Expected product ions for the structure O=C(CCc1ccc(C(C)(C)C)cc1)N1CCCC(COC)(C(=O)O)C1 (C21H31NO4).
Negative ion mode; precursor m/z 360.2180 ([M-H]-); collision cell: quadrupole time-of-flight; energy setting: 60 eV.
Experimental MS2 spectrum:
83.049[11] <C5H7O-> / 94.066[13] <C6H8N-> / 96.080[3] <C6H10N-> / 133.102[23] <C10H13-> / 159.118[100] <C12H15-> / 171.117[9] <C13H15-> / 186.112[8] <C9H16NO3-> / 187.114[9] <C13H15O-> / 187.132[9] / 267.175[7] <C19H23O->
Collision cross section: 209.9
